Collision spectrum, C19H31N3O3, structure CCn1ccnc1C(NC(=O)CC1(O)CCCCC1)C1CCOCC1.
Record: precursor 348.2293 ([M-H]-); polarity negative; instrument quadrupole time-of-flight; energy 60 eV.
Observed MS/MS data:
strong (>30%): 133.0764 [C8H9N2-] 180.1138 [C9H14N3O-]
medium (5-30%): 94.0409 163.0888 [C9H11N2O-] 131.0602 [C8H7N2-] 67.0303 [C3H3N2-] 124.0753 [C7H10NO-] 105.0460 [C6H5N2-]
weak (<5%): 81.0440 [C4H5N2-] 222.1229 [C11H16N3O2-] 82.0660 [C5H8N-] 95.0627 [C5H7N2-]
Collision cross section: 196.3
